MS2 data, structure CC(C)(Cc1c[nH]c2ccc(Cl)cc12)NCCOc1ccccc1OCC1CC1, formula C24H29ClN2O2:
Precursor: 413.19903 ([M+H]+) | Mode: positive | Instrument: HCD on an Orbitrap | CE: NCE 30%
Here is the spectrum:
206.07369 100 C12H13ClN+
208.13394 8 C12H18NO2+
248.16565 6 C15H22NO2+
44.04941 5 C2H6N+
164.02632 3 C9H7ClN+
